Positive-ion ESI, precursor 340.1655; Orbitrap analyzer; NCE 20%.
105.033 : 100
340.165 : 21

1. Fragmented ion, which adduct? [M+H]+
2. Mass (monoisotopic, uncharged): 339.1583
3. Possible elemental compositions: C19H21N3O3 (-0.2 ppm), C9H19F2N9O3 (+1.0 ppm), C12H27ClN5O2P (-2.6 ppm), C14H24F3N3OS (-2.9 ppm); 22 CHNOPSFCl formulas within 5 ppm
4. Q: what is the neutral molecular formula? C19H21N3O3
5. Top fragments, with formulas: 105.033 C7H5O+
6. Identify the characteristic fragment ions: 105.033 = benzoyl
7. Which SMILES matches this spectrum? CCc1cc(C(=O)N2CCN(C(=O)c3ccccc3)CC2)cc(=O)[nH]1
8. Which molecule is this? 4-(4-benzoylpiperazine-1-carbonyl)-6-ethyl-1,2-dihydropyridin-2-one
